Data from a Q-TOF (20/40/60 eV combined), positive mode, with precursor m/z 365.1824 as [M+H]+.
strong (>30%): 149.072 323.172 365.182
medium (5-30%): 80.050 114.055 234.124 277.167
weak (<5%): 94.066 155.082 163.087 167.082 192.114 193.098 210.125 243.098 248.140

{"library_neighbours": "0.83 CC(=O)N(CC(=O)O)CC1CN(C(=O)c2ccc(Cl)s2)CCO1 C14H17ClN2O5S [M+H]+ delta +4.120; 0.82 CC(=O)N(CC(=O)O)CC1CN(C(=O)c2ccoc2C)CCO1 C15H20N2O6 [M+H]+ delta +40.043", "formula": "C17H24N4O5", "groups": "carboxylic acid; amide; morpholine; pyrazole", "smiles": "CC(=O)N(CC(=O)O)CC1CN(C(=O)c2cc(C3CC3)n(C)n2)CCO1"}
